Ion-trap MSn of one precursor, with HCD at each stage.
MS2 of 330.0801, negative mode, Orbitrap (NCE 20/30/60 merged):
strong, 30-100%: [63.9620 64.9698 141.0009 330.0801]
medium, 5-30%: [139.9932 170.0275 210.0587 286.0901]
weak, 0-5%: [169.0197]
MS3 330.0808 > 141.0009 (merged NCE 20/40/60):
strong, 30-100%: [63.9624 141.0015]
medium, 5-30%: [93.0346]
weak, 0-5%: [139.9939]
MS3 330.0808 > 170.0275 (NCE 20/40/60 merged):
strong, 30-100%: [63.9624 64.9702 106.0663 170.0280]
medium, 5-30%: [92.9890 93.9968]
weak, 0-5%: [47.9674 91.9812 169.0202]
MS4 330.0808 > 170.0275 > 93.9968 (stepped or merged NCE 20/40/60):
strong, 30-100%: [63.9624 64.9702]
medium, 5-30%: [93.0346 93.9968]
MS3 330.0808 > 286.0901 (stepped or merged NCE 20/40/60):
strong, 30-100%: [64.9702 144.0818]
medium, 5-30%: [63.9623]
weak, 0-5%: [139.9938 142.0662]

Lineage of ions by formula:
C17H16NO4S- -(C11H11NO2)-> C6H5O2S-
C17H16NO4S- -(C10H8O2)-> C7H8NO2S- -(C6H4)-> CH4NO2S-
C17H16NO4S- -(CO2)-> C16H16NO2S-
- Which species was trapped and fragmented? [M-H]-
- Elemental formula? C17H17NO4S
- Canonical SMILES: CN(C1CCc2ccccc21)S(=O)(=O)c1ccc(C(=O)O)cc1
